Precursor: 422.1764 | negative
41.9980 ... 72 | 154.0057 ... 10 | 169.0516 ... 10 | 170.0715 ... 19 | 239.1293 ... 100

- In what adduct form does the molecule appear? [M-H]-
- Candidate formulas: C15H24F3N7O4 (-1.2 ppm), C23H26ClN5O (+2.6 ppm), C19H32Cl2FN3O2 (-4.5 ppm); 63 CHNOPSFCl formulas within 5 ppm
- Proposed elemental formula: C23H26ClN5O
- Which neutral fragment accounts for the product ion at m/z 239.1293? C9H10ClNO
- What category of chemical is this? Organoheterocyclic compounds > Piperidines
- Name: 1-(2-CHLOROBENZOYL)-N-CYCLOPENTYL-1'H-SPIRO[PIPERIDINE-4,2'-PYRIDO[2,3-B]PYRAZIN]-3'-AMINE
- What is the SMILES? C1CCCC1NC1=Nc2ncccc2NC12CCN(C(=O)c1ccccc1Cl)CC2
- MS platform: Orbitrap ID-X
- Which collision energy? NCE 60%
